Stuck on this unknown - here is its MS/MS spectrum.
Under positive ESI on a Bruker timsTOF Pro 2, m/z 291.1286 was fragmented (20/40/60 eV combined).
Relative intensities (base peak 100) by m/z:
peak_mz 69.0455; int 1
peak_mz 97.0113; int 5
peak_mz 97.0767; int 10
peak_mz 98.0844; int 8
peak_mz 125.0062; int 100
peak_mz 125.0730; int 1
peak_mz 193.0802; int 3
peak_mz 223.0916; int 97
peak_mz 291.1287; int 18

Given [M+H]+, one obtains M = 291.1286 - 1.0073 = 290.1213 Da.
Considering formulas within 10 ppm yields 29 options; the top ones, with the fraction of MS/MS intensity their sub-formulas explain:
C11H19FN4O2S +0.2 ppm, 100%
C12H23N2O2PS -1.6 ppm, 100%
C14H18N4OS +4.1 ppm, 100%
C11H16F2N4O3 +7.8 ppm, 100%
Peak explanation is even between C14H18N4OS and C11H16F2N4O3. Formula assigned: C14H18N4OS (+4.1 ppm, RDBE 8).
Can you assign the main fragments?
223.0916 C11H15N2OS+, loss of C3H4N2
125.0062 C6H5OS+, loss of C8H14N4
98.0844 C5H10N2+, loss of C9H9N2OS
97.0767 C5H9N2+, loss of C9H10N2OS
97.0113 C5H5S+, loss of C9H14N4O
Assign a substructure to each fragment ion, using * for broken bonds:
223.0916 *C1CN(C(=O)c2ccc(C)s2)CCN1C
125.0062 *C(=O)c1ccc(C)s1
98.0844 *C1CN(*)CCN1C
97.0767 *C1CN(*)CCN1C
Verdict: 2-(1H-imidazol-2-yl)-1-methyl-4-(5-methylthiophene-2-carbonyl)piperazine, formula C14H18N4OS, SMILES s1c(C)ccc1C(=O)N1CCN(C)C(c2ncc[nH]2)C1.
Can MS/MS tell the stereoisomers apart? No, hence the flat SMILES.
